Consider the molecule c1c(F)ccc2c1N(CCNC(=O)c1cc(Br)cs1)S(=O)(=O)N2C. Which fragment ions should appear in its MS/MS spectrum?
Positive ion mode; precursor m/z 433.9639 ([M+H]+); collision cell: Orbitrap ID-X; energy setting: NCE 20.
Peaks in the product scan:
- 151.067(10%) [C8H8FN2+]
- 165.083(100%) [C9H10FN2+]
- 188.901(20%)
- 208.089(4%)
- 231.944(15%)
- 370.004(8%) [C14H14BrFN3OS+]
- 433.967(4%) [C14H14BrFN3O3S2+]
